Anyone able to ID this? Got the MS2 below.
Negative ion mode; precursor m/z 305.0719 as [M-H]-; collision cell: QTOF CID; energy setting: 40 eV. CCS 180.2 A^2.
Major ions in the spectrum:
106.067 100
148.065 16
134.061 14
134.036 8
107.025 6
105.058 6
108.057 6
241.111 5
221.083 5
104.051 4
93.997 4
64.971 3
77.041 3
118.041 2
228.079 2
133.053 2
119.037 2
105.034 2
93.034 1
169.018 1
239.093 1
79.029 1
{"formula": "C13H14N4O3S", "smiles": "CNS(=O)(=O)c1ccc(C(=O)NCc2ncccn2)cc1"}
